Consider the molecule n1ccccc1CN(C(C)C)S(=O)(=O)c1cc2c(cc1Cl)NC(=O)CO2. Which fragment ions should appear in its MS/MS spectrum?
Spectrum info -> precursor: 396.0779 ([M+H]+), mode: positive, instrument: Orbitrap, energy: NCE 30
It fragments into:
-----
93.0572 <2> (C6H7N+)
107.0603 <6> (C6H7N2+)
109.0759 <4> (C6H9N2+)
110.0600 <16>
171.0222 <100> (C6H7N2O2S+)
213.0693 <2> (C9H13N2O2S+)
354.0303 <42> (C14H13ClN3O4S+)
396.0771 <2> (C17H19ClN3O4S+)
-----
